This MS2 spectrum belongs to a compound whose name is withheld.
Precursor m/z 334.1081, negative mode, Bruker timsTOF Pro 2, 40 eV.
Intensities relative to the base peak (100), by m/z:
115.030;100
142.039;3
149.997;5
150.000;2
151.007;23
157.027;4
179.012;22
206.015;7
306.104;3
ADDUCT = [M-H]-
FORMULA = C15H18ClN5O2
SMILES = CC1(C)OCCC1CNC(=O)c1ccc(-n2cnnn2)cc1Cl
